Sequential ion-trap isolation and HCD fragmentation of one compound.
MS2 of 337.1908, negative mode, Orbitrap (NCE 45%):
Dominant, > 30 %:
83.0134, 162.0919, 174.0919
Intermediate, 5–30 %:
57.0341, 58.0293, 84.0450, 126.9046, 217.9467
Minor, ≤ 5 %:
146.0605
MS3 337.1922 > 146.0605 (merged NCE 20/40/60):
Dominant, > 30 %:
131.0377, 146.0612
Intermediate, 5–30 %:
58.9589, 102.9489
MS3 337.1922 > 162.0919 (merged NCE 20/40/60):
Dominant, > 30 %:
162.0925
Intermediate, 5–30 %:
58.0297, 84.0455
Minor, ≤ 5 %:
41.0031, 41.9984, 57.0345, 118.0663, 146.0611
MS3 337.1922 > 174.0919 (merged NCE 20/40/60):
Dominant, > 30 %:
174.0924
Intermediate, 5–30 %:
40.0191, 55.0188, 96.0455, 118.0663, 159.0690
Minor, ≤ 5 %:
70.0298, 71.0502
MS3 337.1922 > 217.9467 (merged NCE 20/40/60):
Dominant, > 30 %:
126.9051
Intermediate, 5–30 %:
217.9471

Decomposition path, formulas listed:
C21H25N2O2- -(C12H17NO)-> C9H8NO-
C21H25N2O2- -(C11H13NO)-> C10H12NO-
C21H25N2O2- -(C10H13NO)-> C11H12NO-
Question: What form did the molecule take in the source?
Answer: [M-H]-
Question: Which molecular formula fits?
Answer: C21H26N2O2
Question: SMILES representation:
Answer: c1(C(C)NC(=O)CCCC(=O)NC(C)c2ccccc2)ccccc1
